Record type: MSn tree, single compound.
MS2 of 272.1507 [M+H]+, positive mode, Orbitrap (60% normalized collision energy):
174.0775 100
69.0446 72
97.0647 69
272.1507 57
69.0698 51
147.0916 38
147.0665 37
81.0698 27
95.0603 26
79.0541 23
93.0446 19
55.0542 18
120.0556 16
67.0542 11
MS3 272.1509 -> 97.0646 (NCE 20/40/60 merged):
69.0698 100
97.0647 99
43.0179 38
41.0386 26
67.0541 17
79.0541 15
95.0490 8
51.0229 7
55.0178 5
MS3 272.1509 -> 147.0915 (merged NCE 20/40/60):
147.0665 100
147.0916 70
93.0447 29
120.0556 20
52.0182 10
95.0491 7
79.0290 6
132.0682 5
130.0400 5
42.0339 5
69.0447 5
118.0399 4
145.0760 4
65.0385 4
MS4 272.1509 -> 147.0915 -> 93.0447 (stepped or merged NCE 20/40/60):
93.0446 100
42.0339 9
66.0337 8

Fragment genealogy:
C14H18N5O+ -(C8H9N5)-> C6H9O+
{"formula": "C14H17N5O", "smiles": "c1cn(-c2cc(N3CCC4(CCOC4)C3)ncn2)cn1"}
